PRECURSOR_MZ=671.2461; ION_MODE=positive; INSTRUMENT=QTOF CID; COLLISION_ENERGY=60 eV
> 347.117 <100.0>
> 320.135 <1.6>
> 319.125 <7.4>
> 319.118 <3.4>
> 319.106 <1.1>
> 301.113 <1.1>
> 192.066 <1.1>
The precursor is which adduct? [2M+Na]+
Neutral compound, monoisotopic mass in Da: 324.1285
Formula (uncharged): C16H18F2N2O3
Ring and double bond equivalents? 8
Propose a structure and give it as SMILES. O=C1C(O)CCCCN1CC(=O)N1CCc2c(F)ccc(F)c21
